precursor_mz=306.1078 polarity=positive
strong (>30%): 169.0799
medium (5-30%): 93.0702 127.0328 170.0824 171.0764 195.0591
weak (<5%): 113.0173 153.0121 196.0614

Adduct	[M+H]+
Formula	C15H16FN3OS
Groups	urea; benzene ring; thiazole; aryl fluoride
Smiles	CC1CCc2nc(NC(=O)Nc3ccccc3F)sc2C1
Instrument	Bruker timsTOF Pro 2
Collision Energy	40 eV
Ccs	171.3
